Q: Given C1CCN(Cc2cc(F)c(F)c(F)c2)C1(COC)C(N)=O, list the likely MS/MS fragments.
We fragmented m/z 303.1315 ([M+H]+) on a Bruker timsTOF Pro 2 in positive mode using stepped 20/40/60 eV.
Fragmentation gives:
95.029;0.02,119.011;0.02,125.020;0.08,145.027;1.00,258.111;0.61,271.106;0.07,303.132;0.11
